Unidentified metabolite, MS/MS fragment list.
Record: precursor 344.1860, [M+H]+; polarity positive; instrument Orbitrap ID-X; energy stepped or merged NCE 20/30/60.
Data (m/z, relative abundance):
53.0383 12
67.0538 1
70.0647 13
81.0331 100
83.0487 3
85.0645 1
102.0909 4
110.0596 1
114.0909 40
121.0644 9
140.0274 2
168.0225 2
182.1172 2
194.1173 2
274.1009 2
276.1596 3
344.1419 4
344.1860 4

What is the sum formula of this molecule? C20H25NO4. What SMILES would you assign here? COc1ccc(CCC(=O)N(Cc2ccco2)C2CCOCC2)cc1.
